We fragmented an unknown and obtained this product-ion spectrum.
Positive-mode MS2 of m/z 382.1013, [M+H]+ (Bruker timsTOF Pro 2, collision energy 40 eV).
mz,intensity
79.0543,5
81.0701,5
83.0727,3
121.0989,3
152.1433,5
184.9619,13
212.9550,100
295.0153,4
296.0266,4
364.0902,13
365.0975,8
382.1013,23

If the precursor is [M+H]+, then M = 382.1013 - 1.0073 = 381.0940 Da.
Elemental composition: C18H24BrNO3, +0.2 ppm, RDBE 7.
Fragment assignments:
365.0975 C18H24BrNO2+, loss of HO
364.0902 C18H23BrNO2+, loss of water (H2O)
212.9550 C8H6BrO2+, loss of C10H19NO
152.1433 C10H18N+, loss of C8H7BrO3
81.0701 C6H9+, loss of C12H16BrNO3
Substructures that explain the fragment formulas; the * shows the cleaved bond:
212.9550 *Cc1ccc(C(=O)O)cc1Br
152.1433 *C1CCN(*)CC1C1CCCC1
81.0701 *C(*)C1CCCC1
Correct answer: O=C(O)c1ccc(CN2CCC(O)C(C3CCCC3)C2)c(Br)c1 with formula C18H24BrNO3
